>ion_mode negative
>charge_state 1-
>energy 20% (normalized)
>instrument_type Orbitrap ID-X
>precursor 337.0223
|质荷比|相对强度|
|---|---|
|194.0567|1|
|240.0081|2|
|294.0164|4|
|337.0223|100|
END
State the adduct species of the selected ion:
[M-H]-
Anyone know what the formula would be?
C10H9F3N4O4S
Write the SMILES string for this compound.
Cn1c(=O)[nH]c(=O)c2cc(S(=O)(=O)NCC(F)(F)F)cnc21
